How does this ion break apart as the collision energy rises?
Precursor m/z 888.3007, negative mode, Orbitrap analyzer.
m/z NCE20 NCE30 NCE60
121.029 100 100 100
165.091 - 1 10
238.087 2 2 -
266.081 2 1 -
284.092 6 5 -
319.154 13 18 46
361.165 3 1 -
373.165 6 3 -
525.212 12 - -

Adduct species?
[M+Cl]-
Composition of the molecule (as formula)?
C47H51NO14
Compound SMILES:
C1(OC(=O)c2ccccc2)C2C3(OC(C)=O)COC3CC(O)C2(C)C(=O)C(OC(C)=O)C2=C(C)C(OC(=O)C(O)C(NC(=O)c3ccccc3)c3ccccc3)CC1(O)C2(C)C
Most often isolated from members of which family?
Taxaceae
